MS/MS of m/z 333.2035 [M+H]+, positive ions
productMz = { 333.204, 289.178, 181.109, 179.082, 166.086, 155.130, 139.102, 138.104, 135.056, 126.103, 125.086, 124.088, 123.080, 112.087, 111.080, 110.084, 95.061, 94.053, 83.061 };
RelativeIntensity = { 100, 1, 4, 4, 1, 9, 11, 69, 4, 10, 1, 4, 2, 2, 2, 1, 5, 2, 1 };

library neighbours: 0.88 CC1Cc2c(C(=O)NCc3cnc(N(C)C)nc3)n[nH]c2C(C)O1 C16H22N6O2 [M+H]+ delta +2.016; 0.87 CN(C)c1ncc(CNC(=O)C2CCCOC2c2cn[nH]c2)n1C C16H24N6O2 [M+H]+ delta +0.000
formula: C16H24N6O2
groups: amide; imidazole; pyrazole
smiles: CC1Cc2c(C(=O)NCc3cnc(N(C)C)n3C)n[nH]c2C(C)O1
instrument: Bruker timsTOF Pro 2
collision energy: 20/40/60 eV combined
ccs: 188.3
